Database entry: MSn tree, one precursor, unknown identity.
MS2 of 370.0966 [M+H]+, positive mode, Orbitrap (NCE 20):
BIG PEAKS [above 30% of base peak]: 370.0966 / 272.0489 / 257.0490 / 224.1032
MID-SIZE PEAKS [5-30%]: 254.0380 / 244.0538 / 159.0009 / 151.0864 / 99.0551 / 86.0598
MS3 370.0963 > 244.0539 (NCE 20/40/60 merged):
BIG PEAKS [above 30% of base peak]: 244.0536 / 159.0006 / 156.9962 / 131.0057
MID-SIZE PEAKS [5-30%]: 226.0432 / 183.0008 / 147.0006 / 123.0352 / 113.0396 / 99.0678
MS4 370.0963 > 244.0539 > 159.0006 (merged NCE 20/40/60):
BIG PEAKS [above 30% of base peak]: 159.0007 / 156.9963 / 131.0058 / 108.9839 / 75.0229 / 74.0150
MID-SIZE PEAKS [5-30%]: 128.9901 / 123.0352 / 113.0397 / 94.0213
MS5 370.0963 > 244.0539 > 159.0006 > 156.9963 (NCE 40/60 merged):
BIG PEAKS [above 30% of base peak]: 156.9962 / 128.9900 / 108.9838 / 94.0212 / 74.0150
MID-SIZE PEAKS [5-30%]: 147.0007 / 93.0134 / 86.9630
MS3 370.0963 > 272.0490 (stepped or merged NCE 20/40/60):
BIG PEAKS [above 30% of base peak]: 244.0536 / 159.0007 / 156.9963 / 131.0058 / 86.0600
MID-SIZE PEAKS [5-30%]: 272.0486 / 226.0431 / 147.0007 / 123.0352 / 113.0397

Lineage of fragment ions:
C16H18ClFN3O4+ -(C5H6N2O2)-> C11H12ClFNO2+ -(C4H7NO)-> C7H5ClFO+
C16H18ClFN3O4+ -(C4H6N2O)-> C12H12ClFNO3+
Provide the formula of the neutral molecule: C16H17ClFN3O4
Connectivity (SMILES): CCc1nnc(C2CC(O)CN2C(=O)COc2ccc(F)c(Cl)c2)o1
